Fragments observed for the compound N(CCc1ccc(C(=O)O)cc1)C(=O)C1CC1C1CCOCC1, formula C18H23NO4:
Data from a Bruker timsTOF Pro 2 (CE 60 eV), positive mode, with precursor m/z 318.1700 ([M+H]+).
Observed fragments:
77.040 <627> C6H5+, 79.055 <432> C6H7+, 81.072 <44> C6H9+
91.055 <201> C7H7+, 102.047 <40> C8H6+, 103.055 <1000> C8H7+
105.071 <538> C8H9+, 131.050 <577> C9H7O+
